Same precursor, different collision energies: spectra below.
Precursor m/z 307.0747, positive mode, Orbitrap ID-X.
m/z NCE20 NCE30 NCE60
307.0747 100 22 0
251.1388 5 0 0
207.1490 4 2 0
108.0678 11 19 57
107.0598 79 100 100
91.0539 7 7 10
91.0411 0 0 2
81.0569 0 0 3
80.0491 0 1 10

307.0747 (C14H15N2O4S+) is most intense at low collision energy but is overtaken by 107.0598 (C6H7N2+) at high collision energy.
Adduct	[M+H]+
Fragments	108.0678 C6H8N2+, 107.0598 C6H7N2+
Formula	C14H14N2O4S
Smiles	Nc1ccc(NS(=O)(=O)c2ccc3c(c2)OCCO3)cc1
